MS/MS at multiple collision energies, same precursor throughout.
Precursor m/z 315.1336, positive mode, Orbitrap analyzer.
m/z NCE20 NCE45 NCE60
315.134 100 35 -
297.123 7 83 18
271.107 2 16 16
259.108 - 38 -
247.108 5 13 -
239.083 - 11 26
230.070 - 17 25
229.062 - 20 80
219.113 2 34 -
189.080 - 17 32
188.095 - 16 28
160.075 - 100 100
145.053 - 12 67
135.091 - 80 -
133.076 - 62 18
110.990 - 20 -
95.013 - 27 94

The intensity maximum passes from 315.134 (C17H19N2O4+) at low energy to 160.075 (C10H10NO+) at high energy.
{"adduct": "[M+H]+", "fragments": "297.123 C17H17N2O3+, 271.107 C15H15N2O3+, 259.108 C14H15N2O3+, 247.108 C13H15N2O3+, 239.083 C14H11N2O2+, 230.070 C12H10N2O3+, 229.062 C12H9N2O3+, 219.113 C12H15N2O2+", "formula": "C17H18N2O4", "smiles": "COc1ccc(NC(=O)c2ccco2)cc1N1CCCCC1=O"}
